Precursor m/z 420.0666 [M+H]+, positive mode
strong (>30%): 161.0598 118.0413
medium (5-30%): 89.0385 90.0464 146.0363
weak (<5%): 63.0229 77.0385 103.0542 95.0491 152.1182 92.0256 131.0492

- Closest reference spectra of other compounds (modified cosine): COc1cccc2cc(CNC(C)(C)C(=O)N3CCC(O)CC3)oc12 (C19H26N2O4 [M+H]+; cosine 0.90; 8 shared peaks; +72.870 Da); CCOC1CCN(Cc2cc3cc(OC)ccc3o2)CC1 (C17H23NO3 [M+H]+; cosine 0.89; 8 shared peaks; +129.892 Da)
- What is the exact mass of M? 419.0594
- Formulas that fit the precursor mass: C9H22ClF3N5O2PS2 (0.0 ppm), C20H18ClNO5S (-0.2 ppm), C13H20ClF6NOS2 (+3.4 ppm), C12H20F6NO2PS2 (+3.8 ppm), C13H14F5N3O5S (+4.5 ppm); 127 CHNOPSFCl formulas within 5 ppm
- What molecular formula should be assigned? C20H18ClNO5S
- Substructures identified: amide, sulfone, methoxy, benzene ring, furan, aryl chloride
- Enter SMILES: COc1cccc2cc(CNC(=O)C3(S(=O)(=O)c4ccc(Cl)cc4)CC3)oc12
- What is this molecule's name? 1-(4-chlorobenzenesulfonyl)-N-[(7-methoxy-1-benzofuran-2-yl)methyl]cyclopropane-1-carboxamide
- Which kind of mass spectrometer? Orbitrap ID-X, MSn scans merged into one pseudo-MS2
- Collision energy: merged NCE 15/20/40/60
